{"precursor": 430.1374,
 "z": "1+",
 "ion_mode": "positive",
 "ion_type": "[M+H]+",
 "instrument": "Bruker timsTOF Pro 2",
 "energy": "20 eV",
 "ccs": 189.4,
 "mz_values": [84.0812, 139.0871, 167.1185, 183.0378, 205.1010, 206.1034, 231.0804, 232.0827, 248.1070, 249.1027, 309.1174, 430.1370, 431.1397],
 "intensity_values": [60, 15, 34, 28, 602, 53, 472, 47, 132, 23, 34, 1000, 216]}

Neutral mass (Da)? 429.1289. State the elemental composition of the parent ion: C19H26ClFN3O3S+. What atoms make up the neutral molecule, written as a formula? C19H25ClFN3O3S. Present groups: sulfonamide; urea; benzene ring; piperidine; aryl fluoride; aryl chloride. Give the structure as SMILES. O=C(NCC1(c2ccc(F)cc2Cl)CC1)N1CCCC(N2CCCS2(=O)=O)C1.
